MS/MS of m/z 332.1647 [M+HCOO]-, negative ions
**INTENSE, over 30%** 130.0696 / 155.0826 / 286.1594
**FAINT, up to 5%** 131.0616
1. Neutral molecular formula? C13H25N3O2S
2. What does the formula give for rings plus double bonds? 3
3. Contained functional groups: amide; urea; thioether
4. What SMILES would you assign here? C1CC(C)N(C(=O)NCCC(=O)NCCC)CCS1
5. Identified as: 3-[(5-methyl-1,4-thiazepane-4-carbonyl)amino]-N-propylpropanamide
6. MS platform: Bruker timsTOF Pro 2
7. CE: 20/40/60 eV combined
8. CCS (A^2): 177.7
